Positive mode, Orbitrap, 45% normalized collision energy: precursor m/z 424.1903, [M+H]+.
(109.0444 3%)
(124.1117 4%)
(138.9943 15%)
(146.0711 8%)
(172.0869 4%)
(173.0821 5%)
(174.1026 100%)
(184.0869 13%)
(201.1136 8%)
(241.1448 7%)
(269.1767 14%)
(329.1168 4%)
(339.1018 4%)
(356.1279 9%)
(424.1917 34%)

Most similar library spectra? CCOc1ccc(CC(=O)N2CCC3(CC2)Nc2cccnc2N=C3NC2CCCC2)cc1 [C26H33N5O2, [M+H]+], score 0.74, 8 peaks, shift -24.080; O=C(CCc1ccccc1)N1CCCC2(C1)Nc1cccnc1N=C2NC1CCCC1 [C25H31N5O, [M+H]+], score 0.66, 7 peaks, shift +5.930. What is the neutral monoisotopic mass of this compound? 423.1826. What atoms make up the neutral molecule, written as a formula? C23H26ClN5O. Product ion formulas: 356.1279 C18H19ClN5O+; 269.1767 C16H21N4+; 184.0869 C11H10N3+; 174.1026 C10H12N3+; 138.9943 C7H4ClO+. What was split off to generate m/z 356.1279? C5H8. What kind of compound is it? Piperidines. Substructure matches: amide; benzene ring; pyridine; piperidine; aryl chloride. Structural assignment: O=C(c1ccccc1Cl)N1CCC2(CC1)Nc1cccnc1N=C2NC1CCCC1. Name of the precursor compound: 1-(2-CHLOROBENZOYL)-N-CYCLOPENTYL-1'H-SPIRO[PIPERIDINE-4,2'-PYRIDO[2,3-B]PYRAZIN]-3'-AMINE.
